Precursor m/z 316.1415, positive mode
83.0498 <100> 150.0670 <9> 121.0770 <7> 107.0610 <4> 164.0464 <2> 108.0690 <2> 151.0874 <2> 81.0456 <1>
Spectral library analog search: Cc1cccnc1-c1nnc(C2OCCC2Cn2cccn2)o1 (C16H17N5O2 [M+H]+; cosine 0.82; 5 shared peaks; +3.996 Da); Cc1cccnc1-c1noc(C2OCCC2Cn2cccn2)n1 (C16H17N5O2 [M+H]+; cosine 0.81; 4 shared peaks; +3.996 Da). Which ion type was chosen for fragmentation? [M+H]+. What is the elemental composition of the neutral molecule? C15H17N5O3. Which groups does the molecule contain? pyrazole. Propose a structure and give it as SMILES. Cc1noc(C)c1-c1noc(C2OCCC2Cn2cccn2)n1. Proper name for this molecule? 3-(3,5-dimethyl-1,2-oxazol-4-yl)-5-[(2S,3S)-3-[(1H-pyrazol-1-yl)methyl]oxolan-2-yl]-1,2,4-oxadiazole. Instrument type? Bruker timsTOF Pro 2. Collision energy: 40 eV.
